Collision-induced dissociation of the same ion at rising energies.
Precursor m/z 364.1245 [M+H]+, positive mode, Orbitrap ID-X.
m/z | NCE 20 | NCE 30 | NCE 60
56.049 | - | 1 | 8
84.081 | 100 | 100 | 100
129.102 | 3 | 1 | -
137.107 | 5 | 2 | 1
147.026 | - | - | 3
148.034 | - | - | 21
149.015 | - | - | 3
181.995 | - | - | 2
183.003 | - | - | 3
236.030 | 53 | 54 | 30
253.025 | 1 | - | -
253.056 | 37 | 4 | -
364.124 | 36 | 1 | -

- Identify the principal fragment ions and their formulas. 253.056 C12H14ClN2S+; 236.030 C12H11ClNS+; 84.081 C5H10N+
- Top-ranked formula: C18H22ClN3OS
- Annotated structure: Cc1sc(C(C)NC(=O)C2CCCCN2)nc1-c1ccc(Cl)cc1
